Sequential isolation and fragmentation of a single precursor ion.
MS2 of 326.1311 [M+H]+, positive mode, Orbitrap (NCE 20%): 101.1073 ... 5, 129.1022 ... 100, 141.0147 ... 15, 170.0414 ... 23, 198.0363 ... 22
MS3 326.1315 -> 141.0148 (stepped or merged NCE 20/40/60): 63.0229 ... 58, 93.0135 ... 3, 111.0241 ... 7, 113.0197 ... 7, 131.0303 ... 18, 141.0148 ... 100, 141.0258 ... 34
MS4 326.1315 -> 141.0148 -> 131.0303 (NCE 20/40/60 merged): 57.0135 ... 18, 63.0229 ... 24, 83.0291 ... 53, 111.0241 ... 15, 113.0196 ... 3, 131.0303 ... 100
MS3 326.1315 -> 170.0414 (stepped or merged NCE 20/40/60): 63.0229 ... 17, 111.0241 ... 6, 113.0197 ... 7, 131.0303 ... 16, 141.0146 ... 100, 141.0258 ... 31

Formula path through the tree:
C15H18F2N3O3+ -(C8H15N3O2)-> C7H3F2O+
C15H18F2N3O3+ -(C7H12N2O2)-> C8H6F2NO+
{"formula": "C15H17F2N3O3", "smiles": "N1(C)C(=O)CN(C(=O)CNC(=O)c2ccc(F)cc2F)CC1C"}
